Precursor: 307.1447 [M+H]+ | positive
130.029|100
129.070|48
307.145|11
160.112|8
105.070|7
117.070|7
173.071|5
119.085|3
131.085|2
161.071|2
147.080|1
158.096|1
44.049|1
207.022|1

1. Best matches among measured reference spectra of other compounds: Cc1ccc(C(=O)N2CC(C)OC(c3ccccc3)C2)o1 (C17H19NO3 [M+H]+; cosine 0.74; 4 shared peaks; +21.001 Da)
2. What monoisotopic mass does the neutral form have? 306.1368
3. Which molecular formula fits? C19H18N2O2
4. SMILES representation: CN(CC1Cc2ccccc2CO1)C(=O)c1ccc(C#N)cc1
5. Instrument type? Orbitrap ID-X
6. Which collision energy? NCE 30
